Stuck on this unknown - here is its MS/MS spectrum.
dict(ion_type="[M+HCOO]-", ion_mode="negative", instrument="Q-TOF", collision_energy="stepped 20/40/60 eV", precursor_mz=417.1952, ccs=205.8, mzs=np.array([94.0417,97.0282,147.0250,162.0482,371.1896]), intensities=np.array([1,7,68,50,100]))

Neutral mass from [M+HCOO]-: 417.1952 - 44.9982 = 372.1970 Da.
formula_candidates=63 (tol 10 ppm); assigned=C17H26F2N4O3; error=-0.8 ppm; rdbe=6
Taking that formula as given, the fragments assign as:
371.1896 C17H25F2N4O3-, loss of formic acid from the adduct (CH2O2)
162.0482 C5H6F2N3O-, loss of C13H21NO4
Which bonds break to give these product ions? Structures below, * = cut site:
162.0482 *Nc1cc(OC(F)F)n(C)n1
Our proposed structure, CCOC1CC(NC(=O)Nc2cc(OC(F)F)n(C)n2)C12CCCCC2, matches the formula C17H26F2N4O3.
Chiral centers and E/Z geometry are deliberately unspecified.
